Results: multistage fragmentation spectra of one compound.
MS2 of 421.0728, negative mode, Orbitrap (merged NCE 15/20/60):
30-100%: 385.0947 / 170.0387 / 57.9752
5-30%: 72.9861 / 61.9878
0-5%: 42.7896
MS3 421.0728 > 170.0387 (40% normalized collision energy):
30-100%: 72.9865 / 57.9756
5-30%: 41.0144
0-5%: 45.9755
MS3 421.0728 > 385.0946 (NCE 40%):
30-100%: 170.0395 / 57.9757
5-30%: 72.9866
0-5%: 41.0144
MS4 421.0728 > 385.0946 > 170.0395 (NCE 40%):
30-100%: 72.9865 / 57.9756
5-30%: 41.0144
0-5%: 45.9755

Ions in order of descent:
C16H17ClF3N4O2S- -(ClH)-> C16H16F3N4O2S- -(C10H8F3NO)-> C6H8N3OS-
Q: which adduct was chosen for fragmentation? [M+Cl]-. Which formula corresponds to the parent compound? C16H17F3N4O2S. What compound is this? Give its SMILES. CC(NC(=O)Nc1nnc(C2CCCO2)s1)c1cccc(C(F)(F)F)c1. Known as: 3-[5-(oxolan-2-yl)-1,3,4-thiadiazol-2-yl]-1-{1-[3-(trifluoromethyl)phenyl]ethyl}urea.
